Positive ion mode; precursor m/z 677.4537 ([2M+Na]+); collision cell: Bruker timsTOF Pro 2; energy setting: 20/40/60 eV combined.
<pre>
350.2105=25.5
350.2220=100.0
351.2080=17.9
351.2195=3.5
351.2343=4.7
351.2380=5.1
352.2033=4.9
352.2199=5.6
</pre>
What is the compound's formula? C20H29N3O. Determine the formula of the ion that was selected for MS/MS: C40H58N6NaO2+.
